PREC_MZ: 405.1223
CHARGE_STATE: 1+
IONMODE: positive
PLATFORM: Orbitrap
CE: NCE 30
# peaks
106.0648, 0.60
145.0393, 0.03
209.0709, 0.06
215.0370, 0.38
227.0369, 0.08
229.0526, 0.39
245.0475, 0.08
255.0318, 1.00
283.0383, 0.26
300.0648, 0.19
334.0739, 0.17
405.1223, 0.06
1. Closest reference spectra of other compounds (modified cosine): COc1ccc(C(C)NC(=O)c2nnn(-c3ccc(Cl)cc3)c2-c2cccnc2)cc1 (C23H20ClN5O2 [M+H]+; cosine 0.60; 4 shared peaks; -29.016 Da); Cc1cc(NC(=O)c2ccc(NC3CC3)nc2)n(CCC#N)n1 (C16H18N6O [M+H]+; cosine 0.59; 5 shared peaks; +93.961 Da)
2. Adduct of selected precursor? [M+H]+
3. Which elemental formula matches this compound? C21H17ClN6O
4. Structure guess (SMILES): CC(NC(=O)c1nnn(-c2ccccc2Cl)c1-c1ccccn1)c1cccnc1
